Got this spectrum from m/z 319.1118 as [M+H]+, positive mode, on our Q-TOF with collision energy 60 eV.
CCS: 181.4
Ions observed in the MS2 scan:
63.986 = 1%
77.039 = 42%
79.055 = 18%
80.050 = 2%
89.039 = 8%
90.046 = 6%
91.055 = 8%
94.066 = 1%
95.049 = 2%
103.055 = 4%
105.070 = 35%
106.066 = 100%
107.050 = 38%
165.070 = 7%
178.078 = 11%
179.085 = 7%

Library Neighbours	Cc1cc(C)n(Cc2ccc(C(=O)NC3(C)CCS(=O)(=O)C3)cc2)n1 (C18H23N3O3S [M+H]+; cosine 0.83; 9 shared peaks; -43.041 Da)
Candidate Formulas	C16H18N2O3S (+2.2 ppm), C15H20ClFO4 (+3.5 ppm), C17H19O4P (+7.6 ppm); 66 CHNOPSFCl formulas within 10 ppm
Formula	C16H18N2O3S
Smiles	Cc1ccccc1CC(=O)NCc1ccc(S(N)(=O)=O)cc1
